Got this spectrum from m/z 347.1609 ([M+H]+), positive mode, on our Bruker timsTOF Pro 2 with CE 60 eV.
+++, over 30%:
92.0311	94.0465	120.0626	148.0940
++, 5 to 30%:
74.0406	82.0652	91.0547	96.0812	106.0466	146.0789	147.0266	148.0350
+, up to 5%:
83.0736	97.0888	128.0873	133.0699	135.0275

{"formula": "C16H24F2N2O2S", "smiles": "CC(C)c1ccccc1S(=O)(=O)NC1CCN(CC(F)F)CC1"}
